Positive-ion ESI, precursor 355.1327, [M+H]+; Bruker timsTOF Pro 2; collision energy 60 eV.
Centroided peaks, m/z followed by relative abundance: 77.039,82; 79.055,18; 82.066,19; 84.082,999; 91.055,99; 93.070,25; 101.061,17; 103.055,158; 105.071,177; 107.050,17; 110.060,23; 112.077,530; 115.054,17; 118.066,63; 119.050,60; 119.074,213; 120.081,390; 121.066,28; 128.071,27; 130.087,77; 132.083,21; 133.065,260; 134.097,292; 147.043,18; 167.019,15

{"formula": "C16H22N2O5S", "smiles": "CNS(=O)(=O)c1ccc(CCC(=O)N2CCCC(C(=O)O)C2)cc1"}
